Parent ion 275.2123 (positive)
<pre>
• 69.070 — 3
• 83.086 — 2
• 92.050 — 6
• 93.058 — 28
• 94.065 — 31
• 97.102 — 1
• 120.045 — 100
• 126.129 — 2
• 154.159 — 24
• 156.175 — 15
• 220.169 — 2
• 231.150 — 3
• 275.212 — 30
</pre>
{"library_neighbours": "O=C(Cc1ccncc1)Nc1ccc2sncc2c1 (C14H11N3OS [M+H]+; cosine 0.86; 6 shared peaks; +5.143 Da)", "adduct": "[M+H]+", "candidate_formulas": "C17H26N2O (+1.9 ppm), C14H27FN2O2 (-2.3 ppm), C15H31O2P (-4.2 ppm), C16H31ClO (-4.8 ppm); 5 CHNOPSFCl formulas within 10 ppm", "formula": "C17H26N2O", "precursor_ion": "C17H27N2O+", "fragments": "156.175 C10H22N+; 154.159 C10H20N+; 120.045 C7H6NO+; 94.065 C6H8N+; 93.058 C6H7N+", "smiles": "CCC1(CC)CCCN(C(=O)Cc2cccnc2)CC1", "instrument": "Bruker timsTOF Pro 2", "collision_energy": "40 eV", "ccs": "175.1"}
